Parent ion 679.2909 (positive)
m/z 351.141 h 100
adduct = [2M+Na]+
neutral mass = 328.1511
formula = C15H19F3N4O
precursor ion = C30H38F6N8NaO2+
instrument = Bruker timsTOF Pro 2
collision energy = stepped 20/40/60 eV
ccs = 260.1
